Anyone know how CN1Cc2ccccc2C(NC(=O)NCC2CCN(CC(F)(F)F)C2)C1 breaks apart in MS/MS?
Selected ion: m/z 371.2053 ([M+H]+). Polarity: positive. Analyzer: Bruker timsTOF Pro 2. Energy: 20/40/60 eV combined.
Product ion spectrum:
-----
103.0549  3
105.0704  8
130.0656  6
131.0731  7
144.0813  82
146.0969  100
163.1233  17
164.0688  3
166.0843  4
183.1109  11
189.1026  35
209.0905  5
371.2062  34
-----
Ion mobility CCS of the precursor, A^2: 181.9
